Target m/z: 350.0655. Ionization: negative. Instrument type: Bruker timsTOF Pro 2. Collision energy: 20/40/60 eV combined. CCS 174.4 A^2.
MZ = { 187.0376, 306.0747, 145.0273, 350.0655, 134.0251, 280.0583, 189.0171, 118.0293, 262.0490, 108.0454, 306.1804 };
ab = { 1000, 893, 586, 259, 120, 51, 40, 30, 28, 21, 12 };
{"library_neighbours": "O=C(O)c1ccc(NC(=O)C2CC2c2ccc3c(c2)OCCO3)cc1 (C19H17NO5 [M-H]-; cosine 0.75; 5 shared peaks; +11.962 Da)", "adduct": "[M-H]-", "neutral_mass": "351.0718", "formula": "C17H12F3NO4", "rdbe": "11", "groups": "carboxylic acid, amide, benzene ring, trifluoromethyl", "smiles": "O=C(O)C1CN(C(=O)c2cccc(C(F)(F)F)c2)c2ccccc2O1", "name": "4-[3-(trifluoromethyl)benzoyl]-3,4-dihydro-2H-1,4-benzoxazine-2-carboxylic acid"}
